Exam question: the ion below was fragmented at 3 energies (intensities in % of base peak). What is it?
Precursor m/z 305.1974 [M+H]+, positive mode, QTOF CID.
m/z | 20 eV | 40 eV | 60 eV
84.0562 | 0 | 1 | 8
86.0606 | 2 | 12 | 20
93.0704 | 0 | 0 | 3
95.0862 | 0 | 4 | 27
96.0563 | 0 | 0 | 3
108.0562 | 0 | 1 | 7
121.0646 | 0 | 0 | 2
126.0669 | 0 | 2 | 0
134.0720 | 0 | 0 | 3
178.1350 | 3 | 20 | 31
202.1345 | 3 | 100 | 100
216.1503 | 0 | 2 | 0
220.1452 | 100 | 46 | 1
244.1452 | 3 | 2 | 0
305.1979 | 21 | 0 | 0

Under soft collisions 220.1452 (C12H18N3O+) leads; under hard collisions 202.1345 (C12H16N3+) leads.
Fragments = 220.1452 C12H18N3O+; 202.1345 C12H16N3+; 178.1350 C10H16N3+; 95.0862 C7H11+; 86.0606 C4H8NO+
Formula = C16H24N4O2
Smiles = O=C(CC1COCCN1)Nc1cc(C2CC3CCC2C3)[nH]n1
